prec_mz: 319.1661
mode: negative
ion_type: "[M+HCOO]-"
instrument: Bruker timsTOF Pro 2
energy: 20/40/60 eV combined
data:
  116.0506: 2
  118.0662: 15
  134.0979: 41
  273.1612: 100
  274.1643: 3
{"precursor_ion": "C17H23N2O4-", "neutral_losses": "CH2O2 (formic acid from the adduct) to 273.1612", "formula": "C16H22N2O2", "groups": "amide, pyridine", "smiles": "CC(C)C(C(=O)NC1CC2CCC1O2)c1cccnc1"}
